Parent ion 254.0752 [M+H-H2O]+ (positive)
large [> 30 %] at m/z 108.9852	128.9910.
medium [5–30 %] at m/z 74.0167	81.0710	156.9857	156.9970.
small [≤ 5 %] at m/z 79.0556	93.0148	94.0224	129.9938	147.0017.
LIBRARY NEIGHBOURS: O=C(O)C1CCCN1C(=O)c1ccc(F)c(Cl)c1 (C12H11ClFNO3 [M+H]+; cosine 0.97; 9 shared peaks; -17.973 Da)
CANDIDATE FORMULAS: C8H12F3N3O4 (+1.8 ppm), C14H13N3OS (+2.0 ppm), C13H15ClFNO2 (+3.5 ppm), C15H14NO2P (+8.4 ppm); 27 CHNOPSFCl formulas within 10 ppm
FORMULA: C13H15ClFNO2
PRECURSOR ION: C13H14ClFNO+
FRAGMENTS: 156.9857 C7H3ClFO+; 128.9910 C6H3ClF+; 81.0710 C6H9+
SMILES: O=C(NCC1(O)CCCC1)c1ccc(Cl)c(F)c1
INSTRUMENT: Bruker timsTOF Pro 2
COLLISION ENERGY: 60 eV
CCS: 155.8
